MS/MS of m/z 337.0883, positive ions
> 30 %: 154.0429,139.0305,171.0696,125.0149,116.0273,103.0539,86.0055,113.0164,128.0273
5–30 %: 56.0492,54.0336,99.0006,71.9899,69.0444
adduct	[M+H]+
formula	C15H17ClN4OS
fragments	171.0696 C6H11N4S+; 154.0429 C6H8N3S+; 139.0305 C8H8Cl+; 125.0149 C7H6Cl+; 116.0273 C3H6N3S+
diagnostic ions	125.0149 = chlorobenzyl
groups	amide; benzene ring; aryl chloride
smiles	Cc1nnc(N2CC(NC(=O)CCc3cccc(Cl)c3)C2)s1
instrument	Orbitrap ID-X
collision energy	NCE 60%
